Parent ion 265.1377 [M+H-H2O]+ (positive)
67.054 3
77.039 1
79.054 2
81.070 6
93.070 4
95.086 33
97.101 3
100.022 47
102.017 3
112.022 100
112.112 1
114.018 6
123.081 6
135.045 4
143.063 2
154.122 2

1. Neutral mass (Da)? 282.1402
2. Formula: C14H22N2O2S
3. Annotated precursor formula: C14H21N2OS+
4. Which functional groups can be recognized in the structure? amide; alcohol; thiazole
5. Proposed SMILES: CN(CCc1nccs1)C(=O)CC1(O)CCCCC1
6. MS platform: Bruker timsTOF Pro 2
7. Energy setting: 40 eV
8. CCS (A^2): 161.8
